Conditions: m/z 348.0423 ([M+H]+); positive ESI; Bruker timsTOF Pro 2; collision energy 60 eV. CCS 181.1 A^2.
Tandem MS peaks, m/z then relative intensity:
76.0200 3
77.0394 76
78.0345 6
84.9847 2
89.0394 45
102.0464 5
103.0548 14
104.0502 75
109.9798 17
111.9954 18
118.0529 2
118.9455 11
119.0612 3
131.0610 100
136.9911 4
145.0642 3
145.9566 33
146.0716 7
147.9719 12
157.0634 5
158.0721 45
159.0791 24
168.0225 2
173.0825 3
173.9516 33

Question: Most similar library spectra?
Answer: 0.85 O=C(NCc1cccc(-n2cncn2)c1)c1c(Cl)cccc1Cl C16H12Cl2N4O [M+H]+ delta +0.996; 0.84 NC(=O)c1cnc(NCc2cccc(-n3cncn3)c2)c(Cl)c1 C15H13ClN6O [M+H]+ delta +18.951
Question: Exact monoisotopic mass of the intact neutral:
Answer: 347.0341
Question: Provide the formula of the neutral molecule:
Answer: C15H11Cl2N5O
Question: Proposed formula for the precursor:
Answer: C15H12Cl2N5O+
Question: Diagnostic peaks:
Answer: 77.0394 = phenyl
Question: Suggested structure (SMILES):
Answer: O=C(NCc1cccc(-n2cncn2)c1)c1c(Cl)cncc1Cl
